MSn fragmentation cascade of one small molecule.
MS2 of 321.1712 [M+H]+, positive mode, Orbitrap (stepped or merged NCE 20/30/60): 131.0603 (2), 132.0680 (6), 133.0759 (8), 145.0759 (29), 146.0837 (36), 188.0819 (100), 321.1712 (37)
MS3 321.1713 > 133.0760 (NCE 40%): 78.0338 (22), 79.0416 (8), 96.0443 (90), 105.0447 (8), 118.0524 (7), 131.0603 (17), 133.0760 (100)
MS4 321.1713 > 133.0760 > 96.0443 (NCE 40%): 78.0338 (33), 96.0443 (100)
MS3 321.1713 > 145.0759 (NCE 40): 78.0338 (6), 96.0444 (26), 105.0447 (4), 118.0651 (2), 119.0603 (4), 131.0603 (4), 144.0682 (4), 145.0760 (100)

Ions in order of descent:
C19H21N4O+ -(C11H12N2O)-> C8H9N2+
C19H21N4O+ -(C10H12N2O)-> C9H9N2+
So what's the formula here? C19H20N4O. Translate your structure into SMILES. Cc1nc2ccccn2c1CNC(=O)NCC1Cc2ccccc21.
